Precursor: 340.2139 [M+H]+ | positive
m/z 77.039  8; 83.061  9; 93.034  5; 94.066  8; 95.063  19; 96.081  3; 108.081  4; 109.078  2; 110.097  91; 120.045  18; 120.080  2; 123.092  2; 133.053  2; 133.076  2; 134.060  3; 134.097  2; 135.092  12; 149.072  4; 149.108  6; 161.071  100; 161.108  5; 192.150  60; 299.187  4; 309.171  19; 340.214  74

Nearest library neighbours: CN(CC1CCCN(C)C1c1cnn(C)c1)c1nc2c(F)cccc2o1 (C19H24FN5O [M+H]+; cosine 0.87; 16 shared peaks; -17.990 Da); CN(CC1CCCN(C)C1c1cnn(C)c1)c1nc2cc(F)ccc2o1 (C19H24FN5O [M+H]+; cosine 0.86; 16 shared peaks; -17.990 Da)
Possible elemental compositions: C19H25N5O (+2.1 ppm), C17H30N3O2P (-2.8 ppm), C14H25F4N5 (+5.9 ppm), C16H35ClNO2P (-8.2 ppm); 21 CHNOPSFCl formulas within 10 ppm
Formula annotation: C19H25N5O
Write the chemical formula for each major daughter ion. 192.150 C11H18N3+, 161.071 C9H9N2O+, 110.097 C7H12N+
Diagnostic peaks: 77.039 = phenyl
SMILES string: CN(CC1CCCN(C)C1c1cncn1C)c1nc2ccccc2o1
Putative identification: N-methyl-N-{[(2R,3S)-1-methyl-2-(1-methyl-1H-imidazol-5-yl)piperidin-3-yl]methyl}-1,3-benzoxazol-2-amine
Instrument: Bruker timsTOF Pro 2
Energy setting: 20/40/60 eV combined
CCS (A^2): 178.6
